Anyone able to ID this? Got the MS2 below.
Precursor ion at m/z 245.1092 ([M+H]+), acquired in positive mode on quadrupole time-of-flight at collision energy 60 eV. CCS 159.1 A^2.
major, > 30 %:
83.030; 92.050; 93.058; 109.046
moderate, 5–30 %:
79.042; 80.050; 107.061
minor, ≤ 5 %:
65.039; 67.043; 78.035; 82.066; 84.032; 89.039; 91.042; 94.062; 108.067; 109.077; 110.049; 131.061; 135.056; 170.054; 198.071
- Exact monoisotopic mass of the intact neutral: 244.1012
- Composition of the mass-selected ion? C14H14FN2O+
- Assign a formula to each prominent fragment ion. 109.046 C7H6F+; 89.039 C7H5+; 79.042 C5H5N+
- Any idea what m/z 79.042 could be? C5H5N+
- What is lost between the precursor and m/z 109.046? C7H8N2O
- Key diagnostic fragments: 109.046 = fluorobenzyl
- What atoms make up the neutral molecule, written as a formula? C14H13FN2O
- What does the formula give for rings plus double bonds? 9
- List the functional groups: amide, benzene ring, pyridine, aryl fluoride
- Resolved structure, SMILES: O=C(Cc1ccc(F)cc1)NCc1cccnc1
- Which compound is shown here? 2-(4-fluorophenyl)-N-[(pyridin-3-yl)methyl]acetamide
